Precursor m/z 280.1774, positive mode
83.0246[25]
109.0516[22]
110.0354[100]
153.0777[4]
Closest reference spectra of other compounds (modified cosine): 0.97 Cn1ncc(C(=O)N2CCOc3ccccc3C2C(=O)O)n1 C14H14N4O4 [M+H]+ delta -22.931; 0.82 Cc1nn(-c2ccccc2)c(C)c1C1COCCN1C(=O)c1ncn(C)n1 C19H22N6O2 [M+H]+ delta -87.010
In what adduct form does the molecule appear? [M+H]+
Mass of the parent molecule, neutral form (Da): 279.1695
Candidate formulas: C13H21N5O2 (+2.1 ppm), C11H26N3O3P (-3.8 ppm), C13H29NOS2 (+3.8 ppm), C12H26ClN3O2 (-4.4 ppm); 8 CHNOPSFCl formulas within 10 ppm
Chemical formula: C13H21N5O2
Major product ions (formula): 153.0777 C6H9N4O+, 110.0354 C4H4N3O+, 109.0516 C4H5N4+
Which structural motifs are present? amide, lactam, piperazine
Can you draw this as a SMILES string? CC(C)CN1CCN(C(=O)c2cnn(C)n2)C(C)C1=O
Instrument: Bruker timsTOF Pro 2
Which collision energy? 60 eV
Collision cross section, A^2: 167.6
